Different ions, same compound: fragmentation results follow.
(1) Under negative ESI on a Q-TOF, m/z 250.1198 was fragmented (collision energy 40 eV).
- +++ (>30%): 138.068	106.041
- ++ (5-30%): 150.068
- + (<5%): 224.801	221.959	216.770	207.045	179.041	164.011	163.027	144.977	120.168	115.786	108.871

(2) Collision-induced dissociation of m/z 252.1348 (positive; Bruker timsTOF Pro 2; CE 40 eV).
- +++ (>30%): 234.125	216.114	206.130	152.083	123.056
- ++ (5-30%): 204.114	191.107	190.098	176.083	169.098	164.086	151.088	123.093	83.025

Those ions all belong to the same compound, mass 251.1271 from 250.1198 as [M-H]-, 251.1275 from 252.1348 as [M+H]+.
{"formula": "C12H17N3O3", "fragments": "from the [M-H]- precursor, 150.068 C7H8N3O-; 138.068 C6H8N3O-; 106.041 C5H4N3-", "smiles": "COc1cc(C)nc(N2CC(C)C(C(=O)O)C2)n1"}
